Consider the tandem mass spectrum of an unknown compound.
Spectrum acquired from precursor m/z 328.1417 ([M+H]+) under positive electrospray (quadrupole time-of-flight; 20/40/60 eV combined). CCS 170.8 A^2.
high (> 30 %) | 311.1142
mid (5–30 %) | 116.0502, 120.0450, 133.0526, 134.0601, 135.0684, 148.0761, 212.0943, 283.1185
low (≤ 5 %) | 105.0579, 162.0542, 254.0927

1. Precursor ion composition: C16H18N5O3+
2. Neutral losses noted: H3N (ammonia) to 311.1142, CH3NO (formamide (or NH3 + CO)) to 283.1185
3. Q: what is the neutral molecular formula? C16H17N5O3
4. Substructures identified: amide, methoxy, aniline nitrogen, benzene ring, pyridine
5. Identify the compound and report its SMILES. COc1ccc(C(N)=O)cc1NCCn1nc2ccccn2c1=O
